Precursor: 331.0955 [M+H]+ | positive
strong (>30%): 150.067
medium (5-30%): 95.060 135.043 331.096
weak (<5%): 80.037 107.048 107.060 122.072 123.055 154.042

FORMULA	C16H15ClN4O2
FRAGMENTS	150.067 C7H8N3O+; 122.072 C6H8N3+; 95.060 C5H7N2+
SMILES	CCc1ncc(NC(=O)C(=O)N2CCc3cc(Cl)ccc32)cn1
INSTRUMENT	Bruker timsTOF Pro 2
COLLISION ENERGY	stepped 20/40/60 eV
CCS	184.1
